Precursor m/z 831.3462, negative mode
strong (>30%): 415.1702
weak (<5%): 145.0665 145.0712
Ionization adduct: [2M-H]-. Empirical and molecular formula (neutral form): C22H28N2O4S. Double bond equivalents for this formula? 10. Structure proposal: CCN(CC)S(=O)(=O)c1cc(C(=O)NC2CCCc3c(O)cccc32)ccc1C. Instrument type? Bruker timsTOF Pro 2. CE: 40 eV. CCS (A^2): 286.0.
